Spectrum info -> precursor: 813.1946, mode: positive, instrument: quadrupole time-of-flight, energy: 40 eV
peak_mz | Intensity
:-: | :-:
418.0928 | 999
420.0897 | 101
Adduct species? [2M+Na]+
Formula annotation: C21H18ClN3O3
